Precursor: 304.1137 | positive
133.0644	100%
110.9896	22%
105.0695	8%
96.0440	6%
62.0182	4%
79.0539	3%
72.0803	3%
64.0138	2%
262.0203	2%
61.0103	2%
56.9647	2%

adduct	[M+H]+
formula	C17H15F2NO2
fragments	133.0644 C9H9O+, 105.0695 C8H9+
smiles	O=C(CCc1ccc2c(c1)CCO2)Nc1cc(F)ccc1F
instrument	Orbitrap ID-X
collision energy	60% (normalized)
